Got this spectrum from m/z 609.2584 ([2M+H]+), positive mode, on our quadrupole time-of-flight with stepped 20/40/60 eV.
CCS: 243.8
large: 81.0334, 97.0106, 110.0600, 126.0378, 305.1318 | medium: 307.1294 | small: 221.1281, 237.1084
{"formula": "C16H20N2O2S", "precursor_ion": "C32H41N4O4S2+", "groups": "urea; furan; thiophene", "smiles": "c1csc(CN(Cc2ccco2)C(=O)NC2CCCC2)c1", "name": "3-cyclopentyl-1-[(furan-2-yl)methyl]-1-[(thiophen-2-yl)methyl]urea"}
